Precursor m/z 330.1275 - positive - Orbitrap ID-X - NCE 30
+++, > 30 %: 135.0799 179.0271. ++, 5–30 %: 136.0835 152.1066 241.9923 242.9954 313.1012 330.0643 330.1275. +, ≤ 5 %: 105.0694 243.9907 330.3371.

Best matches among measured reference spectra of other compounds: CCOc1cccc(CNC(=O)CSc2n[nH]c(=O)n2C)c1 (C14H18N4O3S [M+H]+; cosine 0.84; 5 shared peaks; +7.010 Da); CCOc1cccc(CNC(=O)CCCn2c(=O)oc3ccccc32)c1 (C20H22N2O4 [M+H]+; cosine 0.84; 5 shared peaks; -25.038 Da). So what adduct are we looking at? [M+NH4]+. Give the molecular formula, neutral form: C17H16N2O2S. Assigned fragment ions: 313.1012 C17H17N2O2S+. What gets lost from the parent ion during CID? H3N (ammonia from the adduct) to 313.1012. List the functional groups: urea; benzene ring; furan; thiophene. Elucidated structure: Cc1ccccc1NC(=O)NCc1ccc(-c2cccs2)o1.
